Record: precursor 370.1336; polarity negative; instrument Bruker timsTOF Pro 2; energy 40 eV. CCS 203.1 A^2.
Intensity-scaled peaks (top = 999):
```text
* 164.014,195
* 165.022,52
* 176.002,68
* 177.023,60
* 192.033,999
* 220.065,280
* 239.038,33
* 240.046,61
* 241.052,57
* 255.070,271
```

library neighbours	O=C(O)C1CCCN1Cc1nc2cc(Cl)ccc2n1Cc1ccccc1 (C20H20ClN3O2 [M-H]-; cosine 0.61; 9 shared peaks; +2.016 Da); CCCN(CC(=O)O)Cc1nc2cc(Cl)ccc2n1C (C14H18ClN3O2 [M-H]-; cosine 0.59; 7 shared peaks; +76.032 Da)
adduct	[M-H]-
candidate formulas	C20H22ClN3O2 (+2.2 ppm), C16H15F2N9 (-2.6 ppm), C12H23ClF5N3O2 (+2.6 ppm), C18H18F5N3 (-3.3 ppm); 78 CHNOPSFCl formulas within 10 ppm
formula	C20H22ClN3O2
groups	carboxylic acid; tertiary amine; benzene ring; imidazole; aryl chloride
smiles	CC(C)N(CC(=O)O)Cc1nc2cc(Cl)ccc2n1Cc1ccccc1
name	2-{[(1-benzyl-5-chloro-1H-1,3-benzodiazol-2-yl)methyl](propan-2-yl)amino}acetic acid
